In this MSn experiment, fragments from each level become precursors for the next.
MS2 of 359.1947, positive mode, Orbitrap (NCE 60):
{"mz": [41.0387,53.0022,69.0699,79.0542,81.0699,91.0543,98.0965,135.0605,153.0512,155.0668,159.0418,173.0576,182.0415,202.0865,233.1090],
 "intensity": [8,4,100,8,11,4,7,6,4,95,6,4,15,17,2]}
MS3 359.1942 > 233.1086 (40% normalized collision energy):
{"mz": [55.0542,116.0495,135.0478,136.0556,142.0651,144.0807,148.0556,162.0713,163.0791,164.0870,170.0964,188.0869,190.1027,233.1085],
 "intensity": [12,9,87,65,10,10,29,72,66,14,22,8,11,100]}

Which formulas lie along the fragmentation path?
C18H26F3N2O2+ -(C5H12F2O)-> C13H14FN2O+
Question: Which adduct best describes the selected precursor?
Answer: [M+H]+
Question: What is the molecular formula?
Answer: C18H25F3N2O2
Question: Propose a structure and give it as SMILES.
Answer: CC(CCNC(=O)N1CC(C(C)(C)O)C1)c1cccc(C(F)(F)F)c1
